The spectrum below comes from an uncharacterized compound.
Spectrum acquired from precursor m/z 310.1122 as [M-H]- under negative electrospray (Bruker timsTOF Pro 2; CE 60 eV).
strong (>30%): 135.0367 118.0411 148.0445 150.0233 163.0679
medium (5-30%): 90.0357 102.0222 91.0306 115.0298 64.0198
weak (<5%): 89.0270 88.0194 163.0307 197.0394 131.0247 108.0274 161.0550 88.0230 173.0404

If [M-H]- is correct, the neutral compound is 310.1122 + 1.0073 = 311.1195 Da.
My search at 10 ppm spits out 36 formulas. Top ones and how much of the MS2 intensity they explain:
C13H15F2N5O2 +0.3 ppm, 99%
C14H19FN3O2P -1.3 ppm, 99%
C16H14FN5O +4.0 ppm, 99%
The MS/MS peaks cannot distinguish C16H14FN5O from C13H15F2N5O2. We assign C16H14FN5O (+4.0 ppm error, RDBE 12).
Taking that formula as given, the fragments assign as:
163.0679 C9H8FN2-, loss of C7H5N3O
148.0445 C8H5FN2-, loss of C8H8N3O
135.0367 C7H4FN2-, loss of C9H9N3O
118.0411 C6H4N3-, loss of C10H9FN2O
115.0298 C7H3N2-, loss of C9H10FN3O
Likely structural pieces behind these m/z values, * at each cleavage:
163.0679 *Nc1ccc(F)cc1NC1CC1
118.0411 *c1cnn2ncccc12
Name: N-[2-(cyclopropylamino)-4-fluorophenyl]pyrazolo[1,5-b]pyridazine-3-carboxamide; Formula: C16H14FN5O; SMILES: O=C(Nc1ccc(F)cc1NC1CC1)c1cnn2ncccc12
